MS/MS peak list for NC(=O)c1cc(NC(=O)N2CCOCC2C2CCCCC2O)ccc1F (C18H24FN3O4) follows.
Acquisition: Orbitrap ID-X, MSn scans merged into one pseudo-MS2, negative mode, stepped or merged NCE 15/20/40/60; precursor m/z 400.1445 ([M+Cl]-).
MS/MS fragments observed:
(400.1440,0.073)
(364.1677,1.000)
(179.0260,0.195)
(154.1236,0.101)
(153.0467,0.142)
(123.0815,0.036)
(109.0660,0.029)
(41.9982,0.238)
